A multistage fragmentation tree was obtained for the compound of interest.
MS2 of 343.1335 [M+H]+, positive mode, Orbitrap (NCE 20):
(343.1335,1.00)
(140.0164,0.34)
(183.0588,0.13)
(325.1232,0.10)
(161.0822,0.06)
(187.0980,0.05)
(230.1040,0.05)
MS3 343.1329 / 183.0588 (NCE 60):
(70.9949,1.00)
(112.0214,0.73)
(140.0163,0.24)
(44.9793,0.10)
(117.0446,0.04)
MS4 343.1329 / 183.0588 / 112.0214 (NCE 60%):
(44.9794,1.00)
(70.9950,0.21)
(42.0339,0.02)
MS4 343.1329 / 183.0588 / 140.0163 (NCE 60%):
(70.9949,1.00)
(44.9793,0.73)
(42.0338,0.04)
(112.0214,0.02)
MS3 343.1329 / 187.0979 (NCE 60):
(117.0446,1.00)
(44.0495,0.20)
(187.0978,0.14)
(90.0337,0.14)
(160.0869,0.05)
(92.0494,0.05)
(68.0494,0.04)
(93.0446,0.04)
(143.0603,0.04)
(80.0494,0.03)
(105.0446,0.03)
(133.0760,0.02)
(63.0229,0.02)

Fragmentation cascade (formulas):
C16H19N6OS+, minus C8H8N4 gives C8H11N2OS+, minus C3H5NO gives C5H6NS+
C16H19N6OS+, minus C8H8N4 gives C8H11N2OS+, minus C2H5N gives C6H6NOS+
C16H19N6OS+, minus C6H8N2OS gives C10H11N4+
- So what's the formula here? C16H18N6OS
- Inferred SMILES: n1cnc(NCCNC(=O)c2sc(C)nc2C)cc1-n1cccc1
